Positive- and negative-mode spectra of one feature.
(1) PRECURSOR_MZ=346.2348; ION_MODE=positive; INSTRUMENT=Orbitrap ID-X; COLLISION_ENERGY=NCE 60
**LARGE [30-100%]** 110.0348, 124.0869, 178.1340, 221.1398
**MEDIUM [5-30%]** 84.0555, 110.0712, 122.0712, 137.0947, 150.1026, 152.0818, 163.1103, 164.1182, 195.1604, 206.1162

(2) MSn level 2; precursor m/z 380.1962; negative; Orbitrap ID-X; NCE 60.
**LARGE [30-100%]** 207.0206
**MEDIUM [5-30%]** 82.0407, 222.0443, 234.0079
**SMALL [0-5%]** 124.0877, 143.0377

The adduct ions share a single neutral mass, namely 345.2275 from 346.2348 as [M+H]+; 345.2268 from 380.1962 as [M+Cl]-.
Elemental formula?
C17H27N7O
Fragment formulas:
from the [M+Cl]- precursor, 82.0407 C3H4N3-
Suggested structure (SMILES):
CCCn1nccc1NC(=O)NC1CCCN(c2cc(C)nn2C)C1
